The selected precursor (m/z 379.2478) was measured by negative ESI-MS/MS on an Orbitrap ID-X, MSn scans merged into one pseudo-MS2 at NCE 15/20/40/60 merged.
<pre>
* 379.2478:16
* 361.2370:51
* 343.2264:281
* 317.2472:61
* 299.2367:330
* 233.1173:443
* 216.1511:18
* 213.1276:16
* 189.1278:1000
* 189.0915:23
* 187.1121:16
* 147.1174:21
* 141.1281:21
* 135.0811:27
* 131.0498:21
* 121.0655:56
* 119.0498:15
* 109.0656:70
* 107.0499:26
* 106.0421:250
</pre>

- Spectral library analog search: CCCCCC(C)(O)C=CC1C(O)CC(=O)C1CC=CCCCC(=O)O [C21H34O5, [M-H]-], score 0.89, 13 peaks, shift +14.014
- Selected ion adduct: [M-H]-
- Empirical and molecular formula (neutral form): C22H36O5
- Main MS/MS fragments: 299.2367 C21H31O-, 233.1173 C14H17O3-, 189.1278 C13H17O-
- Key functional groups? carboxylic acid; ketone; alcohol
- Molecular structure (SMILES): CCCCC(C)CC(O)C=CC1C(O)CC(=O)C1CCCCC=CC(=O)O
- Substance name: Limaprost
